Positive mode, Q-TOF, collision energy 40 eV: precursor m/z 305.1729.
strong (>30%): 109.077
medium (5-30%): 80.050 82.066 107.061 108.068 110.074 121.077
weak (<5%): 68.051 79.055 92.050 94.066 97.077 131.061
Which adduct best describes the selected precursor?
[M+H]+
What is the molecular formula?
C14H20N6O2
Enter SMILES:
COC1CN(C(=O)Cn2nc(C)cc2C)CC1c1c[nH]nn1
